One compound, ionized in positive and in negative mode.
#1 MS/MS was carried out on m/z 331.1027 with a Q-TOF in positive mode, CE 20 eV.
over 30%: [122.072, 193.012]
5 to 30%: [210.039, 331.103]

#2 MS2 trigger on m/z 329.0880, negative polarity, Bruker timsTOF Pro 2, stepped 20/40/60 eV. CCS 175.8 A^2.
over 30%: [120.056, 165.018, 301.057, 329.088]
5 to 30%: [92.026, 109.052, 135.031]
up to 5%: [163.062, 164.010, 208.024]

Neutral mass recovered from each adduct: 330.0954 from 331.1027 as [M+H]+, 330.0953 from 329.0880 as [M-H]-.
{"formula": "C16H15FN4OS", "fragments": "from the [M-H]- precursor, 301.057 C14H10FN4OS-, 165.018 C9H6FS-, 135.031 C5H3N4O-, 120.056 C6H6N3-, 109.052 C4H5N4-", "smiles": "c1(C2(NC(=O)c3sc4cccc(F)c4c3C)CCC2)nnc[nH]1", "name": "4-fluoro-3-methyl-N-[1-(4H-1,2,4-triazol-3-yl)cyclobutyl]-1-benzothiophene-2-carboxamide"}
